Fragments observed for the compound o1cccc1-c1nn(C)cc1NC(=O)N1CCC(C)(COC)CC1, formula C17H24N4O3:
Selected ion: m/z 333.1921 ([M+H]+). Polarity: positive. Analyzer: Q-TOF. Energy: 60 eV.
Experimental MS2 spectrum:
112.112 | 100 = C7H14N+
84.081 | 27 = C5H10N+
93.045 | 27 = C5H5N2+
121.040 | 27
135.055 | 17 = C7H7N2O+
83.086 | 16 = C6H11+
96.081 | 14 = C6H10N+
134.071 | 13 = C7H8N3+
95.086 | 13 = C7H11+
119.060 | 12 = C7H7N2+
162.068 | 9 = C8H8N3O+
92.050 | 9
110.097 | 6 = C7H12N+
70.065 | 6 = C4H8N+
190.061 | 6 = C9H8N3O2+
82.065 | 5 = C5H8N+
120.069 | 5 = C7H8N2+
128.071 | 4
81.070 | 4 = C6H9+
Ion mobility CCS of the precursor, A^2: 179.7
